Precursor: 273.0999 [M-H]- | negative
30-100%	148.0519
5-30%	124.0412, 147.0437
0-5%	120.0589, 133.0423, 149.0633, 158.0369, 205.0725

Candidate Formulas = C13H14N4O3 (+2.1 ppm), C11H16F2N4S (+2.9 ppm), C10H21ClF2N2S (-3.7 ppm); 26 CHNOPSFCl formulas within 10 ppm
Formula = C13H14N4O3
Fragments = 205.0725 C9H9N4O2-, 158.0369 C8H4N3O-, 148.0519 C7H6N3O-, 124.0412 C6H6NO2-
Groups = amide; benzene ring; imidazole
Smiles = O=C(CNC(=O)C1CC1)Nc1ccc2[nH]c(=O)[nH]c2c1
Instrument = Bruker timsTOF Pro 2
Collision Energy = 40 eV
Ccs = 169.8
